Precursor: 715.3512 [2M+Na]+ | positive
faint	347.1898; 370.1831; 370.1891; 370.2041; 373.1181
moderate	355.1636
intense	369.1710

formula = C18H23FN4O2
instrument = Bruker timsTOF Pro 2
collision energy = stepped 20/40/60 eV
ccs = 250.4
